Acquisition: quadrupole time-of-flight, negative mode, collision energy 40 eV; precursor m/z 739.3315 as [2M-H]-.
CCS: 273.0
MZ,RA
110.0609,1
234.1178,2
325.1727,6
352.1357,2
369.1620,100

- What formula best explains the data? C21H23FN2O3
- Identify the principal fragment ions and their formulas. 369.1620 C21H22FN2O3-, 325.1727 C20H22FN2O-
- Moieties: carboxylic acid; amide; secondary amine; benzene ring; piperidine; aryl fluoride
- Which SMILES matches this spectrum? C1NC(C(=O)O)CCC1C(=O)N(Cc1ccccc1)Cc1ccc(F)cc1
